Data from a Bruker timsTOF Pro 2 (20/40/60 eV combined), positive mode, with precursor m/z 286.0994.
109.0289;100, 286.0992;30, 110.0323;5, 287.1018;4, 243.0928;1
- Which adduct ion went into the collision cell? [M+H]+
- Deduce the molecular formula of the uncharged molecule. C15H12FN3O2
- Enter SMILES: c1(C)occc1C(=O)Nc1cnn(-c2ccccc2F)c1
